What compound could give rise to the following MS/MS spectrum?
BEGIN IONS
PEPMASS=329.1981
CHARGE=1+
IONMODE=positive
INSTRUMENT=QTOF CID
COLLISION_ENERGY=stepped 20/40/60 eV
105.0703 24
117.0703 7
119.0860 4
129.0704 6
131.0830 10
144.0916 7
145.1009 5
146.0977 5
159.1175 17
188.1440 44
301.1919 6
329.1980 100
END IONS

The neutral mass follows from [M+H]+ as 329.1981 - 1.0073 = 328.1908 Da.
Of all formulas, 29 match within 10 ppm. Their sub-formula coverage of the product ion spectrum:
C18H24N4O2 +2.7 ppm, 80%
C11H21FN10O +7.4 ppm, 79%
C23H24N2 -9.5 ppm, 76%
Parsimony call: C18H24N4O2 (+2.7 ppm, RDBE 9) beats C11H21FN10O, which covers the fragments equally but needs more heteroatom kinds.
What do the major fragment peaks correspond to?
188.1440 C13H18N+, loss of C5H7N3O2
159.1175 C12H15+, loss of C6H10N4O2
146.0977 C10H12N+, loss of C8H13N3O2
145.1009 C11H13+, loss of C7H12N4O2
129.0704 C10H9+, loss of C8H16N4O2
119.0860 C9H11+, loss of C9H14N4O2
117.0703 C9H9+, loss of C9H16N4O2
105.0703 C8H9+, loss of C10H16N4O2
Product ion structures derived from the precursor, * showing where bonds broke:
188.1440 *CN1CC(c2ccccc2C)CC1C
159.1175 *CC(CC(*)C)c1ccccc1C
145.1009 *C(C)CC(*)c1ccccc1C
129.0704 *CC(C*)c1ccccc1C
Taken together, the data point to Cc1ccccc1C1CC(C)N(CCc2cn(CC(=O)O)nn2)C1 (C18H24N4O2).
